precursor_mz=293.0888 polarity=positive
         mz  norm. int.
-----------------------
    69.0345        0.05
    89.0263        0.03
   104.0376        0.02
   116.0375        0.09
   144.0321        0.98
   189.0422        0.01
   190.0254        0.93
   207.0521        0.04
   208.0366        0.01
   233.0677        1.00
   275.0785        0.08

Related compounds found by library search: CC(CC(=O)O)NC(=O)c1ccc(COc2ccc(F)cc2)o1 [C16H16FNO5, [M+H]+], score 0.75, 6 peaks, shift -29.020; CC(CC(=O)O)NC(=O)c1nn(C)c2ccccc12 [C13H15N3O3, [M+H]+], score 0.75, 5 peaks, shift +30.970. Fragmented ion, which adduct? [M+H]+. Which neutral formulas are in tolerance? C12H12N4O5 (+2.6 ppm), C13H13FN4OS (+7.2 ppm), C11H13N6O2P (-7.7 ppm); 46 CHNOPSFCl formulas within 10 ppm. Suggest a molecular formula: C12H12N4O5. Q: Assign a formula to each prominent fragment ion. 275.0785 C12H11N4O4+, 233.0677 C10H9N4O3+, 190.0254 C8H4N3O3+, 144.0321 C8H4N2O+, 116.0375 C7H4N2+. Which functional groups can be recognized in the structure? carboxylic acid; amide; nitro; benzene ring; pyrazole. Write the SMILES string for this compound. CC(CC(=O)O)NC(=O)c1n[nH]c2ccc([N+](=O)[O-])cc12. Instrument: Bruker timsTOF Pro 2. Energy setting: stepped 20/40/60 eV. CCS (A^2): 168.3.
